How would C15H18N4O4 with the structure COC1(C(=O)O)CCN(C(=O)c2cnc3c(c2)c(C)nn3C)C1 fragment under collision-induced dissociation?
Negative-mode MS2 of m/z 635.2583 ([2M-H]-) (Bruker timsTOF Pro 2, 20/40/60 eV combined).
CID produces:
317.125 100 C15H17N4O4-
273.135 31 C14H17N4O2-
241.110 2 C13H13N4O-
146.072 13 C8H8N3-
CCS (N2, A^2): 238.9
